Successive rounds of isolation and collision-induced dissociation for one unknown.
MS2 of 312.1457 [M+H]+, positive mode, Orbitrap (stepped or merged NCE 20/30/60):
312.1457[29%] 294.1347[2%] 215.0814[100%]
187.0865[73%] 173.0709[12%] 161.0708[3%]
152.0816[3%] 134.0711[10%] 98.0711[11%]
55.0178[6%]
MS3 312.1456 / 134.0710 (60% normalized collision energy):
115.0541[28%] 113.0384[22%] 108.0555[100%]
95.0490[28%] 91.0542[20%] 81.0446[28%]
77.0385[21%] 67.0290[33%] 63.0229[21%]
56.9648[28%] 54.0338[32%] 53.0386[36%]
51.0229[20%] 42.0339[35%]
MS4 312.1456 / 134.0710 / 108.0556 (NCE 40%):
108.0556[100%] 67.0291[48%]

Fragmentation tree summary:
C16H18N5O2+, minus C9H10N2O2 gives C7H8N3+, minus C2H2 gives C5H6N3+
{"formula": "C16H17N5O2", "smiles": "Cn1cc(NC(=O)CCCc2nc(=O)c3ccccc3[nH]2)cn1"}
